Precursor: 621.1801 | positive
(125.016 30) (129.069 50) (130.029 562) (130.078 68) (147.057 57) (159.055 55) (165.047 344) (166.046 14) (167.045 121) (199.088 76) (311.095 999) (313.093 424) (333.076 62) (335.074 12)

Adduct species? [2M+H]+. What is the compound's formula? C18H15ClN2O. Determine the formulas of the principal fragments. 311.095 C18H16ClN2O+, 165.047 C10H10Cl+, 159.055 C9H7N2O+, 130.078 C10H10+, 130.029 C8H4NO+. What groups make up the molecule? amide; nitrile; benzene ring; pyrrolidine; aryl chloride. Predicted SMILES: N#Cc1cccc(C(=O)N2CCCC2c2ccc(Cl)cc2)c1. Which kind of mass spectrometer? Bruker timsTOF Pro 2. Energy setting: stepped 20/40/60 eV. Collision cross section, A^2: 235.3.
